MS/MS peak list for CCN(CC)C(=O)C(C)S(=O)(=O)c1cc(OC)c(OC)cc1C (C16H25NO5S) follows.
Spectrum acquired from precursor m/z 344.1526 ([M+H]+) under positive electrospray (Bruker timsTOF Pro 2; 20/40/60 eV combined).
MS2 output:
72.0811:16[C4H10N+] 91.0548:12[C7H7+] 109.0655:22[C7H9O+] 128.1079:19[C7H14NO+] 137.0605:31[C8H9O2+] 151.0763:17[C9H11O2+] 152.0840:100[C9H12O2+] 179.1073:19
